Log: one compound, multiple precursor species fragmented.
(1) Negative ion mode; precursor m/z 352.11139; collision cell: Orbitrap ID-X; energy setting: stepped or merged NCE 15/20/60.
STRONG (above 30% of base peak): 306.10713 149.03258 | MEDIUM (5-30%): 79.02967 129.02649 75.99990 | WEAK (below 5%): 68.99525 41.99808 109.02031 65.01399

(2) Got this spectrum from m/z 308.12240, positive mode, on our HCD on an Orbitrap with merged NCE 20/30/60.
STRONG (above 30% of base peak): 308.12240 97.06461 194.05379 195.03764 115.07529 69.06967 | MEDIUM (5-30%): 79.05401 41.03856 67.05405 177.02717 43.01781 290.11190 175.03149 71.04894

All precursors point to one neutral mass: 307.1132 from 352.11139 as [M+HCOO]-, 307.1151 from 308.12240 as [M+H]+.
Question: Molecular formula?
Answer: C12H16F3N3O3
Question: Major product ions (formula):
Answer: from the [M+HCOO]- precursor, 306.10713 C12H15F3N3O3-, 149.03258 C5H4F3N2-, 129.02649 C5H3F2N2-, 79.02967 C4H3N2-, 68.99525 CF3-
Question: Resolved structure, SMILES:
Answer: Cc1c(C(=O)NC2(CCO)CCOC2)n[nH]c1C(F)(F)F
